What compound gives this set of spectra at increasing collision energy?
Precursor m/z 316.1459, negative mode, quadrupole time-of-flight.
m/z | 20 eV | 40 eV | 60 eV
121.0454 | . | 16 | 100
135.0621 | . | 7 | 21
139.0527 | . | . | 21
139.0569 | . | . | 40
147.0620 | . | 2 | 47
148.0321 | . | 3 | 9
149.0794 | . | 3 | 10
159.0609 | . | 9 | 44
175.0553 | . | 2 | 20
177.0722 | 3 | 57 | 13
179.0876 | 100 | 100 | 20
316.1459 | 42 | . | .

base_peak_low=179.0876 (C11H12FO-); base_peak_high=121.0454 (C8H6F-)
1. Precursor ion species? [M-H]-
2. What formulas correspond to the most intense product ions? 179.0876 C11H12FO-; 177.0722 C11H10FO-; 159.0609 C11H8F-; 149.0794 C10H10F-; 147.0620 C10H8F-; 135.0621 C9H8F-; 121.0454 C8H6F-
3. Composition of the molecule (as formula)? C17H20FN3O2
4. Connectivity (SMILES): CCn1cc(NC(=O)C2(c3cccc(F)c3)CCOCC2)cn1
